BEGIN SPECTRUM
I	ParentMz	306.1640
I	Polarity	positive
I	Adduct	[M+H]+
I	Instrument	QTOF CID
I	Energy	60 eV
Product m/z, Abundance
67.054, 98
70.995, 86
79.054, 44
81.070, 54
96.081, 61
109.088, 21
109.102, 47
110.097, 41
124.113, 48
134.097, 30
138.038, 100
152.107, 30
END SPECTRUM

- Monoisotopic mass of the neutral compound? 305.1562
- Elemental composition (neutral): C16H23N3OS
- Ring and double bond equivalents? 7
- Structural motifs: urea; piperidine; thiazole
- 2D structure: O=C(NCc1csc(C2CC2)n1)N1CCCC2CCCC21
